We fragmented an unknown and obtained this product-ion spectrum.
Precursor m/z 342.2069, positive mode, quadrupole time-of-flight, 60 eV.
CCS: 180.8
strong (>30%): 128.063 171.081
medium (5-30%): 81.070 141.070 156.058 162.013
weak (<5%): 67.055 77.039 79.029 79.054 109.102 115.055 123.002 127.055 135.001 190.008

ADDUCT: [M+H]+
NEUTRAL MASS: 341.1991
FORMULA: C21H27NO3
SMILES: COc1ccc2cccc(CC(=O)NC3CCOC(C(C)C)C3)c2c1
